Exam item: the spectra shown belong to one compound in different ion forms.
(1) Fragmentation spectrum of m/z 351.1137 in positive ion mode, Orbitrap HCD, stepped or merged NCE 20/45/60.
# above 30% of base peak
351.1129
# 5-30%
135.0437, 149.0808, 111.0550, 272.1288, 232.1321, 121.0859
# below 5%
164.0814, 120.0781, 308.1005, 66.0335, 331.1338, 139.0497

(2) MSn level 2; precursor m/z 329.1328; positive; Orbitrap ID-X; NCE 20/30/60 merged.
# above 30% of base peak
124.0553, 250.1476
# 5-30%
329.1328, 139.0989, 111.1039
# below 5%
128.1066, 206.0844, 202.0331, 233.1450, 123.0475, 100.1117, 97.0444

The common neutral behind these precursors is 328.1245 from 351.1137 as [M+Na]+; 328.1255 from 329.1328 as [M+H]+.
Chemical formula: C15H21FN2O3S
Exercise: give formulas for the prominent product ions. from the [M+Na]+ precursor, 272.1288 C14H18FN2NaO+; 149.0808 C7H12NNaO+; 120.0781 C6H11NNa+
Write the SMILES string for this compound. CC1CCN(C(=O)CN(c2cccc(F)c2)S(C)(=O)=O)CC1
Name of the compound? N-(3-fluorophenyl)-N-[2-(4-methylpiperidin-1-yl)-2-oxoethyl]methanesulfonamide
